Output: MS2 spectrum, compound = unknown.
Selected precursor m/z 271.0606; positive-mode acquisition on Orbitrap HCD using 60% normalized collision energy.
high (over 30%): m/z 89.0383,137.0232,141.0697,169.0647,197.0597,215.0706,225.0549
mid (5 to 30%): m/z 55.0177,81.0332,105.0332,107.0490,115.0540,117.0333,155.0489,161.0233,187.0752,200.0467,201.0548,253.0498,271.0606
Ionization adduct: [M+H]+
Neutral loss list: H2O (water) to 253.0498
What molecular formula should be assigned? C15H10O5
Compound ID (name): 3',4',7-Trihydroxyisoflavone
Deduced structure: O=c1c(-c2ccc(O)c(O)c2)coc2cc(O)ccc12
What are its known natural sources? Streptomyces avermitilis, Dalbergia odorifera, Streptomyces cavourensis, among others
